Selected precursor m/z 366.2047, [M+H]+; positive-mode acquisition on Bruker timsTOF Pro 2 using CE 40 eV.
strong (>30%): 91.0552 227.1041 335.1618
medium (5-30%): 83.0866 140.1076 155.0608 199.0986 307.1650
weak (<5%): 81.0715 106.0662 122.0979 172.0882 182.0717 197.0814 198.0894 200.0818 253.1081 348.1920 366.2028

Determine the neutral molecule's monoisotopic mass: 365.1964. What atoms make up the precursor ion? C19H24N7O+. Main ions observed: 335.1618 C18H19N6O+; 227.1041 C11H11N6+; 140.1076 C8H14NO+; 91.0552 C7H7+; 83.0866 C6H11+. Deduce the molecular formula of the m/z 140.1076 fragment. C8H14NO+. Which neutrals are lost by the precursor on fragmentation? CH5N (methylamine) to 335.1618. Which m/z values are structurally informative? 91.0552 = benzyl/tropylium. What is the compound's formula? C19H23N7O. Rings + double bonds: 12. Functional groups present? amide, aniline nitrogen, benzene ring, pyrimidine. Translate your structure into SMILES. c1cccc(Cn2nnc3c(NC4CCC(C(=O)NC)CC4)ncnc32)c1.
